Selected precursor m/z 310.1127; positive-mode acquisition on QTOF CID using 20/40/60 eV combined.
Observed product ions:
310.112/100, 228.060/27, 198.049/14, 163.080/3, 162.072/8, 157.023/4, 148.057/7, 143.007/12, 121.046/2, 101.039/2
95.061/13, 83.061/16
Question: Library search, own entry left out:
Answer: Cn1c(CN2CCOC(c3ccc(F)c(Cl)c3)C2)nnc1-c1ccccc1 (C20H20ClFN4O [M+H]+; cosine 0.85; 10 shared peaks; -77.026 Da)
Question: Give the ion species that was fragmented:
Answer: [M+H]+
Question: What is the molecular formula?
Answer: C15H17ClFN3O
Question: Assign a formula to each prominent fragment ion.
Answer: 228.060 C11H12ClFNO+; 198.049 C10H10ClFN+; 163.080 C10H10FN+; 162.072 C10H9FN+; 157.023 C8H7ClF+; 148.057 C9H7FN+; 143.007 C7H5ClF+; 83.061 C4H7N2+
Question: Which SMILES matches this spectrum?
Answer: Cn1cncc1CN1CCOC(c2ccc(F)cc2Cl)C1
